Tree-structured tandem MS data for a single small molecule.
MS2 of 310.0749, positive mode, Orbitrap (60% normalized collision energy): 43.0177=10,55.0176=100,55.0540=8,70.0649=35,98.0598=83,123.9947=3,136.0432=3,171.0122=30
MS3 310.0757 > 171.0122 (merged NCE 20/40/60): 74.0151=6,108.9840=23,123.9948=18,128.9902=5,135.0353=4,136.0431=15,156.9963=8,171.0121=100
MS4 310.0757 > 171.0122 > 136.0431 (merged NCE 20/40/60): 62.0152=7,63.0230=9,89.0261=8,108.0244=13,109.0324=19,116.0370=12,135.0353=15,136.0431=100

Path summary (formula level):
C14H14ClFN3O2+ -(C7H9NO2)-> C7H5ClFN2+ -(Cl)-> C7H5FN2+
{"adduct": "[M+H]+", "formula": "C14H13ClFN3O2", "smiles": "O=C1CCCC(Cc2nc(-c3ccc(Cl)cc3F)no2)N1"}
